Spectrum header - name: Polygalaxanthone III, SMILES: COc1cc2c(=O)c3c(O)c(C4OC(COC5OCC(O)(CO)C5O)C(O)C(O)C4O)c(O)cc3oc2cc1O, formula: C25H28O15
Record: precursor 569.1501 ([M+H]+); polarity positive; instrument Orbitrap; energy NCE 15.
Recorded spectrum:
115.0389 6 C5H7O3+; 133.0496 6 C5H9O4+; 275.0538 5 C14H11O6+; 287.0560 8 C15H11O6+; 317.0659 100 C16H13O7+; 341.0658 16 C18H13O7+; 371.0759 16 C19H15O8+; 383.0763 9 C20H15O8+; 401.0856 11 C20H17O9+; 419.0979 74 C20H19O10+; 437.1078 50 C20H21O11+; 569.1476 6 C25H29O15+
